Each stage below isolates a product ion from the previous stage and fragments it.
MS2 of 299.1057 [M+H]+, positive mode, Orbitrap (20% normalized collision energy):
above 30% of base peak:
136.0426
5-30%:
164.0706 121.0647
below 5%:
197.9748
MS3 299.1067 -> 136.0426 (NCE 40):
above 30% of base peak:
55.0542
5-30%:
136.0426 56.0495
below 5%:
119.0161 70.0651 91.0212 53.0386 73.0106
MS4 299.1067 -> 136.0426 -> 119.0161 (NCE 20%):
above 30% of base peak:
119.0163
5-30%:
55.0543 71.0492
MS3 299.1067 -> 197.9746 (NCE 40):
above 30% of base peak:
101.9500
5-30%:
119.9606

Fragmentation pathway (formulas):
C13H19N2O4S+ -(C9H9NO2)-> C4H10NO2S+ -(H3N)-> C4H7O2S+
What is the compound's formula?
C13H18N2O4S
Structure, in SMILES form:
O=C(NCCc1ccc(O)cc1)NC1CCS(=O)(=O)C1
